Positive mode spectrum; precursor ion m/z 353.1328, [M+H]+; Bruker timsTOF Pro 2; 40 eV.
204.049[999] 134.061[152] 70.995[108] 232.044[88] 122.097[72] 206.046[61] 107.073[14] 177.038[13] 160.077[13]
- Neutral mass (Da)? 352.1245
- Which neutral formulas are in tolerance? C16H23ClF2O4 (+0.7 ppm), C20H20N2O2S (+2.8 ppm), C11H24Cl2F2N4O2 (+3.1 ppm), C22H18F2O2 (-5.6 ppm); 88 CHNOPSFCl formulas within 10 ppm
- Molecular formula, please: C20H20N2O2S
- Functional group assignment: amide; methoxy; benzene ring; thiazole
- Assigned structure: COc1cccc(-c2nc(CC(=O)Nc3ccc(C)cc3C)cs2)c1
